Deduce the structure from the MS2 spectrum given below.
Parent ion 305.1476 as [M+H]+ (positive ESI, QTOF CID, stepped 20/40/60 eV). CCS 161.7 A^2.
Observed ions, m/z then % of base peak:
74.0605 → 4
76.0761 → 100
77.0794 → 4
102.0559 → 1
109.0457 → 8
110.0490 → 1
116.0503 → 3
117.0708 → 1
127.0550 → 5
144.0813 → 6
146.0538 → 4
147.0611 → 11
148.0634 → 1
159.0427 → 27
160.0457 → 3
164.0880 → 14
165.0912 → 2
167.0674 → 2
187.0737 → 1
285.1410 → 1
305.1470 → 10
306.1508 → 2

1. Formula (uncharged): C14H19F3N2O2
2. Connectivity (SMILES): CC(Cc1ccccc1C(F)(F)F)NC(=O)N(C)CCO
